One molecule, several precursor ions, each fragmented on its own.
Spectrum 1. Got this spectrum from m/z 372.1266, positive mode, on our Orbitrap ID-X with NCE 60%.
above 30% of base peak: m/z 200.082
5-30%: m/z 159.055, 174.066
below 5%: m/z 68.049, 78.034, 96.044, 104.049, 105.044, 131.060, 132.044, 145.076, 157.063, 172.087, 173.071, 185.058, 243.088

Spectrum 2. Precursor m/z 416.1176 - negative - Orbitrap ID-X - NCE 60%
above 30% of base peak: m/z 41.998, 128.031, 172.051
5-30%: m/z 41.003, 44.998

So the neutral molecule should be 371.1193 from 372.1266 as [M+H]+; 371.1194 from 416.1176 as [M+HCOO]-.
- Proposed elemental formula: C18H15F2N5O2
- Give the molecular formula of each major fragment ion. from the [M+HCOO]- precursor, 41.998 CNO-, 41.003 C2HO-
- Structure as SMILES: O=C(NCCn1nc(-c2cccnc2)ccc1=O)Nc1ccc(F)cc1F
